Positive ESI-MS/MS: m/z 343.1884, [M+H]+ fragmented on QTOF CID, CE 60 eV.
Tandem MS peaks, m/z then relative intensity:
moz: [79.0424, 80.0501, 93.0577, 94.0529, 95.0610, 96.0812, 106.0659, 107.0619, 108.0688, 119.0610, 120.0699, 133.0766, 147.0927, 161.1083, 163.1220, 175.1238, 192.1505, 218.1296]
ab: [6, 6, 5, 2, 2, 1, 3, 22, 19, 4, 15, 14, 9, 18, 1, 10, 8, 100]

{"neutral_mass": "342.1804", "formula": "C17H22N6O2", "smiles": "c1(OC)cc(NC(=O)NCC2CCN(c3ccncc3)CC2)ncn1", "name": "3-(6-methoxypyrimidin-4-yl)-1-{[1-(pyridin-4-yl)piperidin-4-yl]methyl}urea"}
